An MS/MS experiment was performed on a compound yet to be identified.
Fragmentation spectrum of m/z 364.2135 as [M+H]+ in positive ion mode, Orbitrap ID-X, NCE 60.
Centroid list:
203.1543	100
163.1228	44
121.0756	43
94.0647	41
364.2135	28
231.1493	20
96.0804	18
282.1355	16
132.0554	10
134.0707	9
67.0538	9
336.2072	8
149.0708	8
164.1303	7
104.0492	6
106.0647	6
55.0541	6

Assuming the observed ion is [M+H]+, M is 364.2135 - 1.0073 = 363.2062 Da.
Entry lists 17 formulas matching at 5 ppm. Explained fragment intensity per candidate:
C21H25N5O +0.9 ppm, 100%
C18H26FN5O2 -2.3 ppm, 100%
C19H30N3O2P -3.7 ppm, 100%
Rather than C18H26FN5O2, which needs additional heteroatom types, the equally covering C21H25N5O is selected (+0.9 ppm, RDBE 12).
Fragment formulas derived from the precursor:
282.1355 C15H16N5O+, loss of C6H10
231.1493 C14H19N2O+, loss of C7H7N3
203.1543 C13H19N2+, loss of C8H7N3O
163.1228 C10H15N2+, loss of C11H11N3O
121.0756 C7H9N2+, loss of C14H17N3O
Structural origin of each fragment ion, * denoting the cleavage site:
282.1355 *c1ncc2n1CCC(C(=O)Nc1ccc3[nH]ncc3c1)C2
231.1493 *C(=O)C1CCn2c(cnc2C2CCCCC2)C1
203.1543 *C1CCn2c(cnc2C2CCCCC2)C1
121.0756 *c1ncc2n1CCC(*)C2
These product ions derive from O=C(Nc1ccc2[nH]ncc2c1)C1CCn2c(cnc2C2CCCCC2)C1, molecular formula C21H25N5O.
Note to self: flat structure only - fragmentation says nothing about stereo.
